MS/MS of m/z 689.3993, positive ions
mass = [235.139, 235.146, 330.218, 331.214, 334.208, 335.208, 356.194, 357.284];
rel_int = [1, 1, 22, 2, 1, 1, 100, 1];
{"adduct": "[2M+Na]+", "formula": "C18H27N3O3", "name": "(2R,3R)-2-{[1-(3,5-dimethyl-1H-pyrrole-2-carbonyl)piperidin-4-yl]methyl}oxolane-3-carboxamide", "smiles": "C(C1CCN(C(=O)c2[nH]c(C)cc2C)CC1)C1OCCC1C(N)=O", "instrument": "Bruker timsTOF Pro 2", "collision_energy": "40 eV", "ccs": "253.7"}
